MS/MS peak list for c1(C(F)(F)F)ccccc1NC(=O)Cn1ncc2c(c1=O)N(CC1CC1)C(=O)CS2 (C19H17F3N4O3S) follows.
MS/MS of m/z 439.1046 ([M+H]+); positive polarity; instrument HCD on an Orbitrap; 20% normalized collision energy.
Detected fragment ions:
m/z = 224.0123 rel = 8.7
m/z = 250.0643 rel = 11.2
m/z = 268.0749 rel = 5.1
m/z = 278.0594 rel = 100.0
